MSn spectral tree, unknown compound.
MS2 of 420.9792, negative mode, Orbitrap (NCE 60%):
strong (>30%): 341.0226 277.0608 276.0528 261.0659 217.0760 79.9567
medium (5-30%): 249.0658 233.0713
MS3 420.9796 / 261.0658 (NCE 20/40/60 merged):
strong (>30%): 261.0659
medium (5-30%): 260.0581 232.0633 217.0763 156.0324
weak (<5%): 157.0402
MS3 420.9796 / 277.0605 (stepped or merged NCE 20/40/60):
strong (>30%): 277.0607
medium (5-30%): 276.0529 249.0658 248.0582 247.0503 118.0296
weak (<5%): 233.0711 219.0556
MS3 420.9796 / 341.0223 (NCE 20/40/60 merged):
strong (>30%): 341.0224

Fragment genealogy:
C16H9N2O8S2-, minus O6S2 gives C16H9N2O2-
C16H9N2O8S2-, minus O3S gives C16H9N2O5S-
Ion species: [M-H]-
Formula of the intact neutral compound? C16H10N2O8S2
What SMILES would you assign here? O=C1C(c2[nH]c3ccc(S(=O)(=O)O)cc3c2O)=Nc2ccc(S(=O)(=O)O)cc21
Identify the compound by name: Indigotindisulfonic acid
